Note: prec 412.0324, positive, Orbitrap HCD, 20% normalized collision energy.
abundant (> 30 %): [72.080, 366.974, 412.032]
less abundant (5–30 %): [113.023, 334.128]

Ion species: [M+H]+
What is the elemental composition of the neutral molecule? C16H18BrN3O3S
Assign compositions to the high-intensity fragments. 366.974 C14H12BrN2O3S+, 113.023 C5H5O3+, 72.080 C4H10N+
What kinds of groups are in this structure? amide; tertiary amine; benzene ring; thiazole; aryl bromide
Inferred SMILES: n1c(N(CCN(C)C)C(=O)C2=COCCO2)sc2cc(Br)ccc12
